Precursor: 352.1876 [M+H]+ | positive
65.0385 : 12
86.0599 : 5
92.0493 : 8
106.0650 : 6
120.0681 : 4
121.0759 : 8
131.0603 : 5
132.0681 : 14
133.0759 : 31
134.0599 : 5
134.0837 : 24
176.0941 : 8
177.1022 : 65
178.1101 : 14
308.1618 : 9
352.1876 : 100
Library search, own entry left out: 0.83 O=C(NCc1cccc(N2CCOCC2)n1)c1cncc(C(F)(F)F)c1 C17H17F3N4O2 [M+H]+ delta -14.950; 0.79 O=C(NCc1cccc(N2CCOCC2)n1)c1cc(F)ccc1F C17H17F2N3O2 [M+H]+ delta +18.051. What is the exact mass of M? 351.1808. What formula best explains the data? C18H21N7O. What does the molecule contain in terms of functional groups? pyridine, morpholine, pyrazole, pyrimidine. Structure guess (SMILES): Cc1cnn(-c2cc(NCc3ccnc(N4CCOCC4)c3)ncn2)c1. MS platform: Orbitrap ID-X, MSn scans merged into one pseudo-MS2. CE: NCE 20/40/45/60 merged.
